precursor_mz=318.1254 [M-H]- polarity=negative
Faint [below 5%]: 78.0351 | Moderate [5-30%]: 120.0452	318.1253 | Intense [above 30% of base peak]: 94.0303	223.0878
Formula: C19H17N3O2
Fragments: 223.0878 C14H11N2O-, 120.0452 C7H6NO-, 94.0303 C5H4NO-, 78.0351 C5H4N-
Rdbe: 13
Groups: amide; benzene ring; pyridine
Smiles: O=C(NC(Cn1ccccc1=O)c1ccccc1)c1ccncc1
Instrument: Bruker timsTOF Pro 2
Collision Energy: stepped 20/40/60 eV
Ccs: 177.2
